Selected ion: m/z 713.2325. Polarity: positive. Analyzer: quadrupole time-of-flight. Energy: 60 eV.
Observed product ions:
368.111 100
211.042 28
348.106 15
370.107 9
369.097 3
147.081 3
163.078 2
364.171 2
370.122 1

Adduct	[2M+Na]+
Precursor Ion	C32H42F4N2NaO6S2+
Formula	C16H21F2NO3S
Groups	sulfonamide; benzene ring
Smiles	CC1(C)Cc2cc(S(=O)(=O)NC3CCCC(F)(F)C3)ccc2O1
